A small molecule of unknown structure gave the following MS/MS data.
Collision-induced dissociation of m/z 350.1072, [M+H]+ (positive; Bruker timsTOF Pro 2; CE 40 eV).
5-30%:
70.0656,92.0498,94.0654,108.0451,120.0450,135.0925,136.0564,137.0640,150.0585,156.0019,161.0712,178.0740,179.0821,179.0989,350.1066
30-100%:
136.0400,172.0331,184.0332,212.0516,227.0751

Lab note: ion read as [M+H]+, so M = 350.1072 - 1.0073 = 349.0999 Da.
Of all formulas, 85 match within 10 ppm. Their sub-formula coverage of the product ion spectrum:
C12H14F3N5O4 +0.4 ppm, 100%
C17H17ClFN3O2 +1.7 ppm, 100%
C10H19N7O3S2 +2.4 ppm, 100%
C15H13F2N5O3 +3.7 ppm, 100%
Both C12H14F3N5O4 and C17H17ClFN3O2 rationalize the MS/MS pattern to the same extent, and the correct formula is C17H17ClFN3O2 (+1.7 ppm, RDBE 10).
Assign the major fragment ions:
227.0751 C11H13ClFN2+, loss of C6H5NO2
184.0332 C9H8ClFN+, loss of C8H10N2O2
179.0821 C9H11N2O2+, loss of C8H7ClFN
172.0331 C8H8ClFN+, loss of C9H10N2O2
161.0712 C9H9N2O+, loss of C8H9ClFNO
156.0019 C7H4ClFN+, loss of C10H14N2O2
137.0640 C8H8FN+, loss of C9H10ClN2O2
136.0400 C7H6NO2+, loss of C10H12ClFN2
92.0498 C6H6N+, loss of C11H12ClFN2O2
So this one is 2-{[4-(2-chloro-4-fluorophenyl)piperazin-1-yl]methyl}pyridine-3-carboxylic acid, C17H17ClFN3O2, with SMILES O=C(O)c1cccnc1CN1CCN(c2ccc(F)cc2Cl)CC1.
